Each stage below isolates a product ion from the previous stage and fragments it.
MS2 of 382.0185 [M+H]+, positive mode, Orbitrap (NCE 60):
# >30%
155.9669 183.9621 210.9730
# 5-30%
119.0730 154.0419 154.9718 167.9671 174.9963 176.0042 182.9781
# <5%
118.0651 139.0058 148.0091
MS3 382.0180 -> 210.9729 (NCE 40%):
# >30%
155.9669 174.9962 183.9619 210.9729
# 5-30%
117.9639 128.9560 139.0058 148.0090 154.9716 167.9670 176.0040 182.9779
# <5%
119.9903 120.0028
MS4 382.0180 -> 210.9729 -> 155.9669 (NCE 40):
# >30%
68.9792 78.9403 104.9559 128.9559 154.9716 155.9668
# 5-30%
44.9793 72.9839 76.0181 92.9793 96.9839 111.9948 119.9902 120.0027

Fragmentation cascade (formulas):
C16H14Cl2N3O2S+ -(C8H10ClNO)-> C8H4ClN2OS+ -(C2HNO)-> C6H3ClNS+
Provide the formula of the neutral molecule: C16H13Cl2N3O2S
Give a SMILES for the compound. O=C(NCC(O)c1cccc(Cl)c1)c1cn[nH]c1-c1ccc(Cl)s1
